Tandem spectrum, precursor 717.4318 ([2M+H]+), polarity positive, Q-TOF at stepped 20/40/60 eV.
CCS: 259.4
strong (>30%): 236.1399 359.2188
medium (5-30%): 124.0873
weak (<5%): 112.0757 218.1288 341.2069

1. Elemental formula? C18H26N6O2
2. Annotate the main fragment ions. 359.2188 C18H27N6O2+; 236.1399 C12H18N3O2+; 124.0873 C6H10N3+
3. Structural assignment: c1(C2CC2)noc(CC2(O)CCCN(Cc3nnc4n3CCCC4)C2)n1
